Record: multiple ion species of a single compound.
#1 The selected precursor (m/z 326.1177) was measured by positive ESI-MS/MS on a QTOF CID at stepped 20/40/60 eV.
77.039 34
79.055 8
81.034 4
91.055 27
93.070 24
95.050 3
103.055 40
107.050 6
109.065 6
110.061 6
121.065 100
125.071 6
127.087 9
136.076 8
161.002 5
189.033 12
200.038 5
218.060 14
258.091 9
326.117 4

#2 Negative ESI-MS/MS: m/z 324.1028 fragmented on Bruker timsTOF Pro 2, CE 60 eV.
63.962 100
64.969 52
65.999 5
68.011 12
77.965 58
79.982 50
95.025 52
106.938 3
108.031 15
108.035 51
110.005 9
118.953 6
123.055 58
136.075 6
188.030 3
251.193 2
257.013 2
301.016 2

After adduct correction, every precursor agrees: 325.1104 from 326.1177 as [M+H]+, 325.1101 from 324.1028 as [M-H]-.
FORMULA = C14H19N3O4S
FRAGMENTS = from the [M+H]+ precursor, 121.065 C8H9O+; 103.055 C8H7+; 93.070 C7H9+; 91.055 C7H7+; 77.039 C6H5+
SMILES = CCc1cc(CNS(=O)(=O)N2CCCC2c2ccco2)on1
